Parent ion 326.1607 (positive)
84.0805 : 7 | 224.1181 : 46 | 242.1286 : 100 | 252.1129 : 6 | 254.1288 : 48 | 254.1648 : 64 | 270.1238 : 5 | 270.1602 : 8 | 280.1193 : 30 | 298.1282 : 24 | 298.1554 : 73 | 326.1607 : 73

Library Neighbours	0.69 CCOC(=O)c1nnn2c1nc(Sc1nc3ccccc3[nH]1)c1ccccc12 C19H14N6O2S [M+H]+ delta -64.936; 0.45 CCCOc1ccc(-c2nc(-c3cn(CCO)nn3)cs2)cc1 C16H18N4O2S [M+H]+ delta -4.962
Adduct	[M+H]+
Candidate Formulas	C14H23ClF3N3 (+0.5 ppm), C17H19N5O2 (-1.4 ppm), C16H23NO6 (+2.7 ppm); 16 CHNOPSFCl formulas within 5 ppm
Formula	C17H19N5O2
Fragments	280.1193 C15H14N5O+, 84.0805 C5H10N+
Diagnostic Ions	84.0805 = tetrahydropyridinium (piperidine type)
Rdbe	11
Smiles	CCOC(=O)c1nnn2c1nc(N1CCCCC1)c1ccccc12
Instrument	Orbitrap ID-X
Collision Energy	15% (normalized)
